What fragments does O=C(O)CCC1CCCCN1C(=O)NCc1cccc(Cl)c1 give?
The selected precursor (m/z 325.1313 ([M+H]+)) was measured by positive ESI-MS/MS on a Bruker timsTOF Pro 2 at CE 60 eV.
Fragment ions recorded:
TALL [over 30%]:
140.107
MEDIUM [5 to 30%]:
79.054 81.070 84.044 95.086 96.081 122.097 125.015 138.091
SHORT [up to 5%]:
89.039 94.065
